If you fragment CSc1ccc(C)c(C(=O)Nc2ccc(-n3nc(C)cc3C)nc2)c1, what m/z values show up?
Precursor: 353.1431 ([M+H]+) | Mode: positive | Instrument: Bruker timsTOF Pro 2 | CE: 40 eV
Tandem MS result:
strong (>30%): 137.042 [C8H9S+] 151.022 [C8H7OS+] 165.038 [C9H9OS+] 353.144 [C19H21N4OS+]
medium (5-30%): 123.027 [C7H7S+] 150.014 188.106 189.113 [C10H13N4+] 190.098 215.093 [C11H11N4O+] 297.094 338.120 [C18H18N4OS+]
